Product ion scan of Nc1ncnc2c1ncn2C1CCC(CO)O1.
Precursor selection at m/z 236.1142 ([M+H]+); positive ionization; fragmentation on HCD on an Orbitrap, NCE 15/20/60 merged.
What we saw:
minor (≤ 5 %): 55.0541 57.0334 94.0398 137.0458 236.1150 | moderate (5–30 %): 119.0351 | major (> 30 %): 136.0617
